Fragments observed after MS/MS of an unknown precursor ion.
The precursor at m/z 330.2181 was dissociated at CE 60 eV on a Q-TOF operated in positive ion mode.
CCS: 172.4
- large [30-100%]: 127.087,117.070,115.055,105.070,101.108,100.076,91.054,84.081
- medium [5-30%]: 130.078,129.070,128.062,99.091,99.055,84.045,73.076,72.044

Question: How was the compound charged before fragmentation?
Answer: [M+H]+
Question: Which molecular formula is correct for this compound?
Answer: C19H27N3O2
Question: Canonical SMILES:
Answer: CC(=O)N1CCCN(C(=O)NCC2(c3ccccc3C)CC2)CC1
Question: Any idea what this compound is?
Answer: 4-acetyl-N-{[1-(2-methylphenyl)cyclopropyl]methyl}-1,4-diazepane-1-carboxamide
